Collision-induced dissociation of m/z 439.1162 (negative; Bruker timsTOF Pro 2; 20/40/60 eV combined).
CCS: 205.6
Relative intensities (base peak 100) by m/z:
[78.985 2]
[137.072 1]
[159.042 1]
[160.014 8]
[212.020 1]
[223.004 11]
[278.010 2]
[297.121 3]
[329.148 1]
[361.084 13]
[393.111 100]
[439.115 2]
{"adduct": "[M+HCOO]-", "neutral_mass": "394.1174", "formula": "C16H21F3N2O4S", "precursor_ion": "C17H22F3N2O6S-", "neutral_losses": "CH2O2 (formic acid from the adduct) to 393.111", "smiles": "c1(C(F)(F)F)cc(CNC(=O)C2CCNCC2OC)cc(S(C)(=O)=O)c1", "name": "N-{[3-methanesulfonyl-5-(trifluoromethyl)phenyl]methyl}-3-methoxypiperidine-4-carboxamide"}
